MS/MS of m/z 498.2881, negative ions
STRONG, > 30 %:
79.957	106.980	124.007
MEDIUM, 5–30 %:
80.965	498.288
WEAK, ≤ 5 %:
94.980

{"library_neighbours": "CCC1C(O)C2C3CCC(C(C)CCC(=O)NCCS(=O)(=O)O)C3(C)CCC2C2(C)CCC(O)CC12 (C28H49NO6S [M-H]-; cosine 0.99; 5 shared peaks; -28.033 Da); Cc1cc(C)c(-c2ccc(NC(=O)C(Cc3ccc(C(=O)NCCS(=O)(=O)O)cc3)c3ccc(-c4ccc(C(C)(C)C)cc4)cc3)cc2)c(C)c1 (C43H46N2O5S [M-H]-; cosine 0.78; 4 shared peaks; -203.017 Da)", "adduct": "[M-H]-", "candidate_formulas": "C26H42FNO7 (+1.7 ppm), C26H45NO6S (-2.8 ppm), C24H39F2N5O4 (-3.3 ppm); 51 CHNOPSFCl formulas within 5 ppm", "formula": "C26H45NO6S", "class": "Bile acids, alcohols and derivatives", "np_class": "Terpenoids; Steroids", "groups": "amide, alcohol, sulfonic acid, steroid-type tetracycle", "smiles": "CC(CCC(=O)NCCS(=O)(=O)O)C1CCC2C3C(O)CC4CC(O)CCC4(C)C3CCC12C", "instrument": "Orbitrap ID-X", "collision_energy": "NCE 75"}
